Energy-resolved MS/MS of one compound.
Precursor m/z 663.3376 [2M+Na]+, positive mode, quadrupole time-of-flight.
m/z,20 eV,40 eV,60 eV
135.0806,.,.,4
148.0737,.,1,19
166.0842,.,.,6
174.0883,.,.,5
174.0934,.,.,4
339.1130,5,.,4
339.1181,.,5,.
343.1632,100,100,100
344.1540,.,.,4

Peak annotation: 343.1632 C17H24N2NaO4+; 148.0737 C7H11NNaO+. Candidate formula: C17H24N2O4. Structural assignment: CCOc1ccccc1CNC(=O)N1CCC(C)C(C(=O)O)C1.
